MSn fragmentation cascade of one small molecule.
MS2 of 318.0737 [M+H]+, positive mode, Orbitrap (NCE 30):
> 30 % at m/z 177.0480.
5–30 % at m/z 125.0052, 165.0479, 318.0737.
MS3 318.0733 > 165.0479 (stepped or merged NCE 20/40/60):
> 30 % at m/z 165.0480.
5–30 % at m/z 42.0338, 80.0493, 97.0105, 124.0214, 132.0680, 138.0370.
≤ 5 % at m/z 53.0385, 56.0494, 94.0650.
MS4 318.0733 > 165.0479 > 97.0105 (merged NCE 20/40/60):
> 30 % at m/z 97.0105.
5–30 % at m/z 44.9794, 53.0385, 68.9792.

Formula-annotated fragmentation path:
C15H16N3OS2+ -(C7H7NOS)-> C8H9N2S+ -(C3H4N2)-> C5H5S+
{"formula": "C15H15N3OS2", "smiles": "Cn1nc(-c2cccs2)cc1CNC(=O)c1cc(C)cs1"}
